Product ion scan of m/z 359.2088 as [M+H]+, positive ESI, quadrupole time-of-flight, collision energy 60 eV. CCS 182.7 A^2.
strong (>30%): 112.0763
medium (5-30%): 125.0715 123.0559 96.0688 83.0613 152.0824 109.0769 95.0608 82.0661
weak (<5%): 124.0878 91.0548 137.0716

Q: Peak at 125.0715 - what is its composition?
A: C6H9N2O+
Q: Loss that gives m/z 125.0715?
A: C13H18N2O2
Q: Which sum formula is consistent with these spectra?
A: C19H26N4O3
Q: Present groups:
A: amide; tertiary amine; benzene ring; morpholine; imidazole
Q: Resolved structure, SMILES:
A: Cc1ccc(OCC(=O)NCC2OCCN(C)C2c2cncn2C)cc1
